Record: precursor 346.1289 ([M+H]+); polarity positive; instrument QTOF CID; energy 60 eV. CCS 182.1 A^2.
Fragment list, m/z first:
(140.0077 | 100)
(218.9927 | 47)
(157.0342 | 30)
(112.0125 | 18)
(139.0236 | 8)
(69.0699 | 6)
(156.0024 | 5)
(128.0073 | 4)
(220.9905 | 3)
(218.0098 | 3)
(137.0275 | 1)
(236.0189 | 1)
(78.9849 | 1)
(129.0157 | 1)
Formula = C16H21F2NO3S
Groups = amide, benzene ring, aryl fluoride, long alkyl chain
Smiles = CS(=O)(=O)c1ccc(F)c(C(=O)NC2CCCCCCC2)c1F
Name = N-cyclooctyl-2,6-difluoro-3-methanesulfonylbenzamide
